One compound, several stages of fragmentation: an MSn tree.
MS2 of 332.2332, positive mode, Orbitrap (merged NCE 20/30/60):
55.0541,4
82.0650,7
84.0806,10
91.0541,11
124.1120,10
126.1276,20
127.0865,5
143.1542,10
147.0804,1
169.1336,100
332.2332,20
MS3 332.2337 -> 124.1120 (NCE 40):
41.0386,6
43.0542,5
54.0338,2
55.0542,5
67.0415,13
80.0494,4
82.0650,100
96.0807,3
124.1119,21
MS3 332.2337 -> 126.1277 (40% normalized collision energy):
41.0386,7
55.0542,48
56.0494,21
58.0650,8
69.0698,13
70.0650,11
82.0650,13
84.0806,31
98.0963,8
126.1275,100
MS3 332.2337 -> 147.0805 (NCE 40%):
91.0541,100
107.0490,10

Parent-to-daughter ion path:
C19H30N3O2+ -(C11H16N2O2)-> C8H14N+
C19H30N3O2+ -(C11H14N2O2)-> C8H16N+
C19H30N3O2+ -(C9H19N3O)-> C10H11O+
PRECURSOR_TYPE: [M+H]+. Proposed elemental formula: C19H29N3O2. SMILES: CCCN1CCC(CNC(=O)NC(C)C2COc3ccccc32)C1.
